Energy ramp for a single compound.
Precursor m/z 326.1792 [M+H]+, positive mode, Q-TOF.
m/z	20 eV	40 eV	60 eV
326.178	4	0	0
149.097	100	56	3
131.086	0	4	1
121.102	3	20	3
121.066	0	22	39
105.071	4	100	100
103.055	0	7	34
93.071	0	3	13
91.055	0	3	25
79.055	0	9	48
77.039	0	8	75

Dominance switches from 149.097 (C10H13O+) to 105.071 (C8H9+) across the collision energy range.
- Which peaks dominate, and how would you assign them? 149.097 C10H13O+, 121.102 C9H13+, 121.066 C8H9O+, 105.071 C8H9+, 103.055 C8H7+, 93.071 C7H9+, 91.055 C7H7+, 79.055 C6H7+
- Which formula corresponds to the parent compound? C17H27NO3S
- Annotated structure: CCOc1cc(C)ccc1CNC1CCCCC1S(C)(=O)=O
